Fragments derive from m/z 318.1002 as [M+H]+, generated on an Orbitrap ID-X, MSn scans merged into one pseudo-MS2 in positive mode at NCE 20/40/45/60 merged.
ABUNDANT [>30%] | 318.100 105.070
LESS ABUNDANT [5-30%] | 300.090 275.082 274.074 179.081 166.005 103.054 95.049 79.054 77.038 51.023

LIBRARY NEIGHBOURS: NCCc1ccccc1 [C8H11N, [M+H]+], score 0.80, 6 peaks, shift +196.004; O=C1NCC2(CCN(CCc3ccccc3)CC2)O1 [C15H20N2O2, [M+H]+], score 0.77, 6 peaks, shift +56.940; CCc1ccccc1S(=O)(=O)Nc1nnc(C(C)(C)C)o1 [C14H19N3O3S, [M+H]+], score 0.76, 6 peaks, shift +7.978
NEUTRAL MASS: 317.0931
FORMULA: C16H16ClN3O2
FRAGMENTS: 300.090 C16H15ClN3O+, 274.074 C14H13ClN3O+, 166.005 C8H5ClNO+, 79.054 C6H7+, 77.038 C6H5+
DIAGNOSTIC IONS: 77.038 = phenyl
GROUPS: amide; methoxy; benzene ring; aryl chloride
SMILES: COc1ccc(Cl)cc1NC(=O)c1cc2c(nn1)CCCC2
